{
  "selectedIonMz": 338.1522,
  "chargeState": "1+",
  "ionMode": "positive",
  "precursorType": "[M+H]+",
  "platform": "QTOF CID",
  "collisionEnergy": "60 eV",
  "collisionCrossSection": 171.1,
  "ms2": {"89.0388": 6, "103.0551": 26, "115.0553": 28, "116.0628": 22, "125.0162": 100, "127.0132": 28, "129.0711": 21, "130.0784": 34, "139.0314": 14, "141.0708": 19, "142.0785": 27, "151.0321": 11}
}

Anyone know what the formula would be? C18H24ClNO3
Please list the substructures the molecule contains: amide, benzene ring, aryl chloride
Assigned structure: CC(NC(=O)C1(c2ccccc2Cl)CCOCC1)C1CCCO1
